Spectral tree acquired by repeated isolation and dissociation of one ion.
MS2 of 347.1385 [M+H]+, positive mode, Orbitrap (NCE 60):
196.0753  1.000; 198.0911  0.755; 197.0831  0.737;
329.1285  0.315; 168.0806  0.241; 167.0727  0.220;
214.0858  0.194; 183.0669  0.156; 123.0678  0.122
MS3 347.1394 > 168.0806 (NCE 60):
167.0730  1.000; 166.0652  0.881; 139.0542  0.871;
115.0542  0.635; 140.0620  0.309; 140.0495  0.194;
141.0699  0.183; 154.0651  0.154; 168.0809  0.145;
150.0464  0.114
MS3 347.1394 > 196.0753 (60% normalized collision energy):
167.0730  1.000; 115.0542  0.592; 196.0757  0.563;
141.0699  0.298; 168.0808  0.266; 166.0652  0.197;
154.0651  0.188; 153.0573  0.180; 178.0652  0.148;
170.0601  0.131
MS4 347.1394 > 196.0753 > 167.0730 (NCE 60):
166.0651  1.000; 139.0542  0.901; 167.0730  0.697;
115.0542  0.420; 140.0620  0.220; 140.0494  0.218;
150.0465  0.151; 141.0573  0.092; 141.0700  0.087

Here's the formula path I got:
C21H19N2O3+ -(C9H9NO3)-> C12H10N+
C21H19N2O3+ -(C8H9NO2)-> C13H10NO+ -(CHO)-> C12H9N+
Formula: C21H18N2O3
Smiles: Cc1cccc(O)c1NC(=O)c1cncc(-c2ccc3c(c2)CCO3)c1
